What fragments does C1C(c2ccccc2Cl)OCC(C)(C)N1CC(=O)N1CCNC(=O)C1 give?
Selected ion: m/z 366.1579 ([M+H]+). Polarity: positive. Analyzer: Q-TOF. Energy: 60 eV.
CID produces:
<peaks>
(166.0426 0.19)
(164.0268 0.11)
(139.0314 0.19)
(138.0236 0.09)
(131.0732 0.38)
(130.0658 1.00)
(125.0159 0.17)
(103.0552 0.30)
</peaks>
